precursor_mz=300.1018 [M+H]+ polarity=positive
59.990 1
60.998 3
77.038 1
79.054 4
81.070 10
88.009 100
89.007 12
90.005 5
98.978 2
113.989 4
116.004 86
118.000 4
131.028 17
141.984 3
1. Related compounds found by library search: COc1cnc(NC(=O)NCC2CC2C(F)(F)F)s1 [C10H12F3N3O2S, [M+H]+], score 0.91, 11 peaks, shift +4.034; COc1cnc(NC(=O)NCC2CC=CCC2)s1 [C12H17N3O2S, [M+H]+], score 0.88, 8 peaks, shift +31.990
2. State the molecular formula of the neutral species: C12H17N3O4S
3. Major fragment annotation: 131.028 C4H7N2OS+; 116.004 C3H4N2OS+; 88.009 C2H4N2S+; 81.070 C6H9+; 79.054 C6H7+
4. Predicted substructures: carboxylic acid; methoxy; urea; thiazole
5. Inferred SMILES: COc1cnc(NC(=O)NC2CCC(C(=O)O)CC2)s1
6. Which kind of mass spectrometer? Bruker timsTOF Pro 2
7. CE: 60 eV
8. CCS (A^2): 164.4
